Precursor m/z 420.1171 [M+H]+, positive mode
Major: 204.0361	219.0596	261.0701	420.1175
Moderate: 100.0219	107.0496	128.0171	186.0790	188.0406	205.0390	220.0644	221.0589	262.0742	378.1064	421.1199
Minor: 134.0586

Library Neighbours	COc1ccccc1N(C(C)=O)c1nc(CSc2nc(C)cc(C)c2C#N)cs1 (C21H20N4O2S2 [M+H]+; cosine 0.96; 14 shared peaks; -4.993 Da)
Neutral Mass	419.1086
Formula	C18H21N5O3S2
Fragments	378.1064 C16H20N5O2S2+, 261.0701 C13H13N2O2S+, 219.0596 C11H11N2OS+
Neutral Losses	C2H2O (ketene) to 378.1064
Smiles	CCCn1c(SCc2csc(N(C(C)=O)c3ccccc3OC)n2)n[nH]c1=O
Instrument	Bruker timsTOF Pro 2
Collision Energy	20/40/60 eV combined
Ccs	190.6
